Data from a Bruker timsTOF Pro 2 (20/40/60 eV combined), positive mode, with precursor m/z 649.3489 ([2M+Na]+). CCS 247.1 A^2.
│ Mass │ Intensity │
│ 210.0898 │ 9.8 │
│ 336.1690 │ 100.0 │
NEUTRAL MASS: 313.1790
FORMULA: C18H23N3O2
FRAGMENTS: 336.1690 C18H23N3NaO2+; 210.0898 C12H13NNaO+
SMILES: CCc1onc(C)c1NC(=O)NCC1(C)Cc2ccccc2C1
